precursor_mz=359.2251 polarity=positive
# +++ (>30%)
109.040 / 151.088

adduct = [M+H]+
formula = C20H27FN4O
rdbe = 9
smiles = N1(C(=O)c2cnn(C(C)C)c2C)CCCN(Cc2ccc(F)cc2)CC1
instrument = Bruker timsTOF Pro 2
collision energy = 40 eV
ccs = 187.8
